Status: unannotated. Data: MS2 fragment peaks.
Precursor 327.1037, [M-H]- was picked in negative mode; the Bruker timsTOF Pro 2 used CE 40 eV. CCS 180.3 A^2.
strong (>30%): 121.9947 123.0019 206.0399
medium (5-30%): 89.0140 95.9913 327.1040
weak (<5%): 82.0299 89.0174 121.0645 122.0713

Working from [M-H]-: M = 327.1037 + 1.0073 = 328.1110 Da.
My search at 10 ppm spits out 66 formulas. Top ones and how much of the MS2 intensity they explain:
C15H16N6OS +1.1 ppm, 100%
C14H18ClFN4O2 +2.3 ppm, 100%
C12H14F2N6O3 +4.4 ppm, 100%
C10H16F4N6S +5.0 ppm, 100%
C14H20N2O5S +5.1 ppm, 100%
Coverage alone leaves C15H16N6OS and C12H14F2N6O3 tied. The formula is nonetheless C15H16N6OS (+1.1 ppm, RDBE 11).
Which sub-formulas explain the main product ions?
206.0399 C9H8N3OS-, loss of C6H7N3
123.0019 C5H3N2S-, loss of C10H12N4O
121.9947 C5H2N2S-, loss of C10H13N4O
95.9913 C4H2NS-, loss of C11H13N5O
89.0140 C5HN2-, loss of C10H14N4OS
The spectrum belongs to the C15H16N6OS compound c1(C2CC2)nnc2n1CCN(CC(=O)Nc1sccc1C#N)C2.
